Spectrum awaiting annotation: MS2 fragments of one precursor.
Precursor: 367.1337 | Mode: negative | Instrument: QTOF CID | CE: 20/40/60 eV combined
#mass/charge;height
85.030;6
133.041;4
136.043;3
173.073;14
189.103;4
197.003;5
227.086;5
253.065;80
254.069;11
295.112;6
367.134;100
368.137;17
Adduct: [M-H]-
Neutral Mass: 368.1406
Precursor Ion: C17H23N2O5S-
Fragments: 295.112 C14H19N2O3S-, 253.065 C11H13N2O3S-, 227.086 C10H15N2O2S-, 197.003 C7H5N2O3S-, 85.030 C4H5O2-
Formula: C17H24N2O5S
Rdbe: 7
Groups: ester, amide, sulfonamide, benzene ring
Smiles: CCOC(=O)C1(C(=O)Nc2cccc(S(=O)(=O)NC(C)(C)C)c2)CC1
